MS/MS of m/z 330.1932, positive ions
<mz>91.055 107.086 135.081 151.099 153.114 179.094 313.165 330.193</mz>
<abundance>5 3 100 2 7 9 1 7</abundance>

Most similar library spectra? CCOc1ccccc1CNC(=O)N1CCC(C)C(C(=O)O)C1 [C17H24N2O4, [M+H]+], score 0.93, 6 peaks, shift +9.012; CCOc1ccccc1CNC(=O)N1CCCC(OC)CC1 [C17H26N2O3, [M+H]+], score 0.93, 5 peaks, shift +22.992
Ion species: [M+H]+
Calc. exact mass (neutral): 329.1852
Elemental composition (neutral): C17H23N5O2
Assigned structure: CCOc1ccccc1CNC(=O)N1CCC(c2nnc[nH]2)CC1
What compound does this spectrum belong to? N-[(2-ethoxyphenyl)methyl]-4-(4H-1,2,4-triazol-3-yl)piperidine-1-carboxamide
Which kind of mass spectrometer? Bruker timsTOF Pro 2
CE: 20 eV
Collision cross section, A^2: 182.3
